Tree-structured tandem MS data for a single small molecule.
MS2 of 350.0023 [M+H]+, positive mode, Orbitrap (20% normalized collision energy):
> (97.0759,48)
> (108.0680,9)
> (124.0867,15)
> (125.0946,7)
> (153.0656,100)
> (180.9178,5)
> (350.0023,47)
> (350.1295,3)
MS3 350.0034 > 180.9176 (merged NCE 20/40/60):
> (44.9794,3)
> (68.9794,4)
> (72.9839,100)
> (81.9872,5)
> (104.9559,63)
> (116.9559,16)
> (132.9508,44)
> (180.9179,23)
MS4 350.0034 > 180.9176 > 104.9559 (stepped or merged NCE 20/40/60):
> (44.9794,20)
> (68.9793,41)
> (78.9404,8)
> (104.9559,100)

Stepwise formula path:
C11H13ClN3O4S2+ -(C7H11N3O2)-> C4H2ClO2S2+
1. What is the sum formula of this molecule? C11H12ClN3O4S2
2. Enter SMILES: Cc1c(C(NS(=O)(=O)c2ccc(Cl)s2)C(=O)O)cnn1C
3. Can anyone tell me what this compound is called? 2-(5-chlorothiophene-2-sulfonamido)-2-(1,5-dimethyl-1H-pyrazol-4-yl)acetic acid
